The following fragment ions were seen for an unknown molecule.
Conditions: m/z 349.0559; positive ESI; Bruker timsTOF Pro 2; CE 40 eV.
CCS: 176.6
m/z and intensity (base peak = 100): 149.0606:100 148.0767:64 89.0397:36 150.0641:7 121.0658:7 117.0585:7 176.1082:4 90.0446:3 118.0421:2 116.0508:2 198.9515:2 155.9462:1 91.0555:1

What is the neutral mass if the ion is [M+H]+? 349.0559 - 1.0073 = 348.0486 Da.
Elemental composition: C16H17BrN2O2, +3.7 ppm, RDBE 9.
Going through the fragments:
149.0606 C9H9O2+, loss of C7H9BrN2
148.0767 C9H10NO+, loss of C7H8BrNO
121.0658 C8H9O+, loss of C8H9BrN2O
117.0585 C8H7N+, loss of C8H11BrNO2
89.0397 C7H5+, loss of C9H13BrN2O2
Substructures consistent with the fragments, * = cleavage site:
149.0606 *C(=O)c1ccc(COC)cc1
148.0767 *c1ccc(C(=O)N(*)CC)cc1
121.0658 *c1ccc(COC)cc1
89.0397 *Cc1ccc(*)cc1
The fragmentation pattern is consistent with COCc1ccc(C(=O)N(CC)c2ccc(Br)cn2)cc1, formula C16H17BrN2O2.
